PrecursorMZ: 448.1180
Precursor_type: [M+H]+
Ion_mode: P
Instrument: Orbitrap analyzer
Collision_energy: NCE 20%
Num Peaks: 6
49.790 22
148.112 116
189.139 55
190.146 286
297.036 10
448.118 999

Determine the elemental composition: C21H25N3O2S3
Predicted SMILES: Cc1nc(-c2cc(S(=O)(=O)N3CCN(c4cccc(C)c4C)CC3)c(C)s2)cs1
Proposed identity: 1-(2,3-DIMETHYLPHENYL)-4-{[2-METHYL-5-(2-METHYL-1,3-THIAZOL-4-YL)THIOPHEN-3-YL]SULFONYL}PIPERAZINE
